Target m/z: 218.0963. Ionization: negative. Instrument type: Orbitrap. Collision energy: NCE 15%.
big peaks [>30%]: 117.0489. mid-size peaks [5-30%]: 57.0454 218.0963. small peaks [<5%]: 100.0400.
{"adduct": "[M-H]-", "formula": "C8H17N3O2S", "class": "Carboxylic acids and derivatives", "smiles": "CC(N)=NCCSCCC(N)C(=O)O", "name": "(2S)-2-amino-4-[2-(ethanimidoylamino)ethylsulfanyl]butanoic acid"}
